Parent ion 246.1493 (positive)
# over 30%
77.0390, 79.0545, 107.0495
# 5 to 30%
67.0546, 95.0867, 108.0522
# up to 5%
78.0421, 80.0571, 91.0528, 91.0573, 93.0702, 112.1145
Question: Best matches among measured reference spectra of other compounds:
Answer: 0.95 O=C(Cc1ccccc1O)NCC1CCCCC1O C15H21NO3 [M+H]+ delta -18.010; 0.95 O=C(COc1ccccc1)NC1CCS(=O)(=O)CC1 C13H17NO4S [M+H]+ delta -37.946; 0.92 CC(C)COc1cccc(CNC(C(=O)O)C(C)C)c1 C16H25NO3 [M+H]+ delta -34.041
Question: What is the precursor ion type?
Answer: [M+H-H2O]+
Question: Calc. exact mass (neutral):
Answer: 263.1521
Question: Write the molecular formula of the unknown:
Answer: C15H21NO3
Question: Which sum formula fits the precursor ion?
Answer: C15H20NO2+
Question: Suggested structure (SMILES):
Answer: O=C(Cc1ccccc1O)NCC1(O)CCCCC1
Question: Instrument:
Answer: Bruker timsTOF Pro 2
Question: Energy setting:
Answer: 60 eV
Question: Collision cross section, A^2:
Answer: 162.4
